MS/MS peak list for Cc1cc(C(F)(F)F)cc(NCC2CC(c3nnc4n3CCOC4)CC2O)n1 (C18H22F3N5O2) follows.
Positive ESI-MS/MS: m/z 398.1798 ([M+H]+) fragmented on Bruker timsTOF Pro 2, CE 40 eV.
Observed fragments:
small peaks [0-5%]: 255.1114	241.0953	177.0644	126.0673	106.0659
mid-size peaks [5-30%]: 398.1818	380.1711	222.1245	192.1139	189.0659	160.0879
big peaks [30-100%]: 204.1137
Ion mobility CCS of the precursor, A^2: 195.7
